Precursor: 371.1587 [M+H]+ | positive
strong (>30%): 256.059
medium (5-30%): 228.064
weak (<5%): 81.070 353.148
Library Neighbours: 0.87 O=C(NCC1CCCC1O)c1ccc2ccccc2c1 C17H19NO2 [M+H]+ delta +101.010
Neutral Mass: 370.1504
Formula: C18H21F3N2O3
Fragments: 256.059 C12H9F3NO2+; 228.064 C11H9F3NO+
Groups: amide; lactam; alcohol; benzene ring; piperidine; trifluoromethyl
Smiles: N1(C(=O)c2cc(N3CCCC3=O)cc(C(F)(F)F)c2)CCC(C)(O)CC1
Instrument: Bruker timsTOF Pro 2
Collision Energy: 40 eV
Ccs: 188.0
